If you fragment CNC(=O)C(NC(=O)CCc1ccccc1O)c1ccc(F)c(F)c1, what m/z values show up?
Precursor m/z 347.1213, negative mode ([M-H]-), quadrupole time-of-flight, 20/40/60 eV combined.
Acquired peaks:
Strong (above 30% of base peak): [147.045 290.101 347.122]
Medium (5-30%): [113.021 119.050 184.058 199.069 272.090]
Ion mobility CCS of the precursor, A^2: 177.4
